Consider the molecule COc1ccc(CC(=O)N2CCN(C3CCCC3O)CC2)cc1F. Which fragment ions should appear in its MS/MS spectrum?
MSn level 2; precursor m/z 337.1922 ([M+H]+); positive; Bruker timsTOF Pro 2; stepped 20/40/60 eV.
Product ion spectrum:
- [337.193, 100]
- [139.056, 45]
- [171.150, 29]
- [153.139, 8]
- [294.151, 8]
- [236.109, 7]
- [87.092, 7]
- [319.182, 6]
- [210.093, 6]
- [128.107, 3]
- [110.097, 3]
- [105.034, 2]
- [77.039, 2]
CCS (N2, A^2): 174.6
